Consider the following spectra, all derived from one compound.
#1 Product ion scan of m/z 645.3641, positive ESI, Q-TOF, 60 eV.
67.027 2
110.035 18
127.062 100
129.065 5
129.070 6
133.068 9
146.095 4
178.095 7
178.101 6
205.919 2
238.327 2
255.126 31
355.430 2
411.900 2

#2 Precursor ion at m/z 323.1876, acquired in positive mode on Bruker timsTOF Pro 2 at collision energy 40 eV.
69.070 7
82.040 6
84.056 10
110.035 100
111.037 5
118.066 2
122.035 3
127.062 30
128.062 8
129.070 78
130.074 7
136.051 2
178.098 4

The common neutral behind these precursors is 322.1784 from 645.3641 as [2M+H]+; 322.1803 from 323.1876 as [M+H]+.
Formula	C19H22N4O
Fragments	from the [M+H]+ precursor, 129.070 C10H9+, 110.035 C4H4N3O+, 84.056 C3H6N3+, 82.040 C3H4N3+, 69.070 C5H9+
Smiles	C1(C(C)n2cc(NC(=O)N3C4CCC3c3ccccc34)cn2)CC1
